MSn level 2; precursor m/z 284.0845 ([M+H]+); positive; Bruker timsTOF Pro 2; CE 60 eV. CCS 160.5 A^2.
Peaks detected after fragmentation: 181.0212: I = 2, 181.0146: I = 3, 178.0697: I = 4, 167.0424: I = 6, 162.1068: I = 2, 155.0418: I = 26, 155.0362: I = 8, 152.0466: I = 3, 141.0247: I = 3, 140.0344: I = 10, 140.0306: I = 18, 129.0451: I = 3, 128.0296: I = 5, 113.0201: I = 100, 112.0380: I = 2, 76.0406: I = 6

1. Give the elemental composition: C12H11F2N3O3
2. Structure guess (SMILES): O=C(CO)NCCc1nc(-c2cc(F)cc(F)c2)no1
